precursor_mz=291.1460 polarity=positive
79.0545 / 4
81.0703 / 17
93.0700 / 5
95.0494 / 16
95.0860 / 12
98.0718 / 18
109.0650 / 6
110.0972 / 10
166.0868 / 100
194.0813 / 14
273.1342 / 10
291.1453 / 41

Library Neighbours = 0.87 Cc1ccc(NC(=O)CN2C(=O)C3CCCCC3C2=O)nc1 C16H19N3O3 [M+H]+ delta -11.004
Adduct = [M+H]+
Formula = C14H18N4O3
Precursor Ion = C14H19N4O3+
Smiles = Cn1ccc(NC(=O)CN2C(=O)C3CCCCC3C2=O)n1
Instrument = Bruker timsTOF Pro 2
Collision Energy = stepped 20/40/60 eV
Ccs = 234.6
